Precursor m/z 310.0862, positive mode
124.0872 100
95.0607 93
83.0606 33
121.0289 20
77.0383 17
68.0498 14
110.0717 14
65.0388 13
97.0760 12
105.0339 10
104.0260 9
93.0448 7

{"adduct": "[M+H]+", "formula": "C13H15N3O4S", "fragments": "124.0872 C6H10N3+; 95.0607 C5H7N2+; 83.0606 C4H7N2+", "smiles": "CN(Cc1cnn(C)c1)S(=O)(=O)c1cccc(C(=O)O)c1", "name": "3-{methyl[(1-methyl-1H-pyrazol-4-yl)methyl]sulfamoyl}benzoic acid", "instrument": "Bruker timsTOF Pro 2", "collision_energy": "60 eV", "ccs": "163.5"}
